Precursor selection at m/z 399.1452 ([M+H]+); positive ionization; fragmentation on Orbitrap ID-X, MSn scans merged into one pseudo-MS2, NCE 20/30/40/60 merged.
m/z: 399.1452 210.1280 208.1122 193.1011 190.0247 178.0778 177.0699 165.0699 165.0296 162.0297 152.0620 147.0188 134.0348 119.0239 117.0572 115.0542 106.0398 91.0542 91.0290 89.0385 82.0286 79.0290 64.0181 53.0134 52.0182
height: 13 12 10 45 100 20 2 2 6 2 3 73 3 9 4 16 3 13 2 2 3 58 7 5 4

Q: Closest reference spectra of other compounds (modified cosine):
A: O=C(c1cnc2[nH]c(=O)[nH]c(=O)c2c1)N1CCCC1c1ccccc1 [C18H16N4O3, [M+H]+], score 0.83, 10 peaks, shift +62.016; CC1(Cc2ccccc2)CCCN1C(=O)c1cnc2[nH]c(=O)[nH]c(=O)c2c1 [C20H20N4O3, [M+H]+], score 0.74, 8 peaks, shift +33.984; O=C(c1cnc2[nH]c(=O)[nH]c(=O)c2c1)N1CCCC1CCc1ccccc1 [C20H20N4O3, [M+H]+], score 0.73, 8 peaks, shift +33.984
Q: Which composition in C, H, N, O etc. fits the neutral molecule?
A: C23H18N4O3
Q: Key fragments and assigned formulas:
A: 193.1011 C15H13+; 190.0247 C8H4N3O3+; 178.0778 C14H10+; 147.0188 C7H3N2O2+; 115.0542 C9H7+
Q: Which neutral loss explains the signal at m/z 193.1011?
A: C8H6N4O3
Q: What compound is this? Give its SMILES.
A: c12ccccc1C(c1ccccc1)CN(C(=O)c1cnc3[nH]c(=O)[nH]c(=O)c3c1)C2
